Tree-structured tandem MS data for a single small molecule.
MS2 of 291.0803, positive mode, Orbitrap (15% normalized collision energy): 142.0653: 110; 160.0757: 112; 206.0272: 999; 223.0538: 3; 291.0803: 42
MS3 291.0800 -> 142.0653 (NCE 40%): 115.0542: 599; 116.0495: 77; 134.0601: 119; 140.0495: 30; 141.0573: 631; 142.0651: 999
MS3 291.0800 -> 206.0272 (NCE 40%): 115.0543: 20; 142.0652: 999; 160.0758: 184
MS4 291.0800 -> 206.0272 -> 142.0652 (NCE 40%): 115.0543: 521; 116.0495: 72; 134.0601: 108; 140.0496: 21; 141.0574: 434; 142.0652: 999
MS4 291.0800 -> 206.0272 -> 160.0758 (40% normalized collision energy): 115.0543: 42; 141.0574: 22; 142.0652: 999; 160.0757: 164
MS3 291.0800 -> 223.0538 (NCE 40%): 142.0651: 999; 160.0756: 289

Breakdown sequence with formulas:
C14H15N2O3S+ -(C4H7NO3S)-> C10H8N+
C14H15N2O3S+ -(C4H7NO)-> C10H8NO2S+ -(O2S)-> C10H8N+
C14H15N2O3S+ -(C4H4O)-> C10H11N2O2S+
Which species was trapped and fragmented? [M+H]+
Give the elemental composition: C14H14N2O3S
What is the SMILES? c1ccnc2c(CS(=O)(=O)NC(=O)C3CC3)cccc12
